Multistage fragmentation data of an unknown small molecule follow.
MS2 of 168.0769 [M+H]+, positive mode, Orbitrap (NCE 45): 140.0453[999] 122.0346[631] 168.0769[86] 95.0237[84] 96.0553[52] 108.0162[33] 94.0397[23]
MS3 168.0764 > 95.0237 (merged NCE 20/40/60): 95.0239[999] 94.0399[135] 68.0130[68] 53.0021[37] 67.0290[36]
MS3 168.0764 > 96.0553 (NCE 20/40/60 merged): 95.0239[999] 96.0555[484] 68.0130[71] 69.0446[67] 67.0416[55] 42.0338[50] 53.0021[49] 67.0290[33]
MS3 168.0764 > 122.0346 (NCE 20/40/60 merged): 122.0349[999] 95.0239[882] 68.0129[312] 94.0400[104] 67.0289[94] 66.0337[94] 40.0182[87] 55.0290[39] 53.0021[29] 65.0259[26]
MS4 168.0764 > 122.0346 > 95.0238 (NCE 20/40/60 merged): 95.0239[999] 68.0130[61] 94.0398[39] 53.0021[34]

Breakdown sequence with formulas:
C7H10N3O2+ -(C3H7NO)-> C4H3N2O+
C7H10N3O2+ -(C3H4O2)-> C4H6N3+
C7H10N3O2+ -(C2H6O)-> C5H4N3O+ -(CHN)-> C4H3N2O+
{"formula": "C7H9N3O2", "smiles": "O=C(O)c1cnn2c1NCCC2"}
